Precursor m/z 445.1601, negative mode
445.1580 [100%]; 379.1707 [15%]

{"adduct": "[M+Cl]-", "formula": "C22H28F2O5", "rdbe": "8", "class": "Steroids and steroid derivatives / Hydroxysteroids", "groups": "ketone; alcohol; steroid-type tetracycle", "smiles": "CC1CC2C3CC(F)C4=CC(=O)C=CC4(C)C3(F)C(O)CC2(C)C1(O)C(=O)CO", "instrument": "Orbitrap ID-X", "collision_energy": "20% (normalized)"}
